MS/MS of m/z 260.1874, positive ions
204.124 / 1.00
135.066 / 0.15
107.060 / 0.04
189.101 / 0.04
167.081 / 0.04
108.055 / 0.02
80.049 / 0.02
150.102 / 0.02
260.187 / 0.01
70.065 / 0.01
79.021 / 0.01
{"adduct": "[M+H]+", "neutral_mass": "259.1797", "candidate_formulas": "C14H21N5 (+1.7 ppm), C11H22FN5O (-2.8 ppm)", "formula": "C14H21N5", "smiles": "CC(C)c1nccc(Nc2cnn(C(C)(C)C)c2)n1", "instrument": "Orbitrap ID-X", "collision_energy": "NCE 45%"}
